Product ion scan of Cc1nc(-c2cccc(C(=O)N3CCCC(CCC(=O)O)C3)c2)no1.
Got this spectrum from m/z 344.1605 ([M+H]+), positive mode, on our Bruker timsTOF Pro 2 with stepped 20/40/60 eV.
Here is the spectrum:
90.035 (5, C6H4N+), 117.046 (13, C7H5N2+), 159.056 (10, C9H7N2O+), 187.051 (100, C10H7N2O2+), 326.150 (4, C18H20N3O3+), 344.161 (21, C18H22N3O4+)
Collision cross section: 183.1
